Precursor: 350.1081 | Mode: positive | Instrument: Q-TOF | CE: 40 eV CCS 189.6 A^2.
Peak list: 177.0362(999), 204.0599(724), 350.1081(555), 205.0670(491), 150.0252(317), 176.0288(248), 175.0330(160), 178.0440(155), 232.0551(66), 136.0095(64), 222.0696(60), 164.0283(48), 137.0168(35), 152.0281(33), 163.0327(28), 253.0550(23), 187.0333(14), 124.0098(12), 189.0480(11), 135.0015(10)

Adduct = [M+H]+
Formula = C18H15N5OS
Groups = amide, aniline nitrogen, nitrile, benzene ring, pyrrolidine, thiophene, pyrimidine
Smiles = N#Cc1ccc(NC(=O)C2CCCN2c2ncnc3sccc23)cc1
